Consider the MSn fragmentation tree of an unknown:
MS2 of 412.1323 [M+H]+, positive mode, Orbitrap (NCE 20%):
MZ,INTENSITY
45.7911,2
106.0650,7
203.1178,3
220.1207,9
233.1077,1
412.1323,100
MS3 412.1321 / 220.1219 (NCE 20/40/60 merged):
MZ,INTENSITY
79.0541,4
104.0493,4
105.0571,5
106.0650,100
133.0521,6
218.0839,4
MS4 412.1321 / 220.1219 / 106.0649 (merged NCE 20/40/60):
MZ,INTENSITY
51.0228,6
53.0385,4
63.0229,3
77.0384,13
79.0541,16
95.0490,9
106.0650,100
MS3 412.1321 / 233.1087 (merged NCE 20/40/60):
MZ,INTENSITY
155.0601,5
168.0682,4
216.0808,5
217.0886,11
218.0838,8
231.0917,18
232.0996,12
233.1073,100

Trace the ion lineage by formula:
C21H22N3O4S+, minus C9H6NO2S gives C12H16N2O2+, minus C5H8NO2 gives C7H8N+
FORMULA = C21H21N3O4S
SMILES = O=C(Cc1ccc(NS(=O)(=O)c2cccc3cccnc23)cc1)N1CCOCC1
